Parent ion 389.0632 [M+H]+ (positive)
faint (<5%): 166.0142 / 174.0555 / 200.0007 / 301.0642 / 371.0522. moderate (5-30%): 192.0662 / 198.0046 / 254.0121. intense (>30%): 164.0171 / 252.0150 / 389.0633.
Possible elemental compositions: C12H22Cl2N4O2S2 (-0.5 ppm), C18H16N2O4S2 (+2.0 ppm), C23H13FO3S (-2.6 ppm), C12H18F2N2O6S2 (-3.9 ppm), C11H15ClF2N4O7 (-9.8 ppm); 224 CHNOPSFCl formulas within 10 ppm
Composition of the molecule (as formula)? C18H16N2O4S2
Propose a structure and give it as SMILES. O=C(CCSCc1csc(-c2ccco2)n1)Nc1ccc2c(c1)OCO2
Compound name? N-(1,3-dioxaindan-5-yl)-3-({[2-(furan-2-yl)-1,3-thiazol-4-yl]methyl}sulfanyl)propanamide
Instrument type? Bruker timsTOF Pro 2
Collision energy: 20 eV
Collision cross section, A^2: 181.7
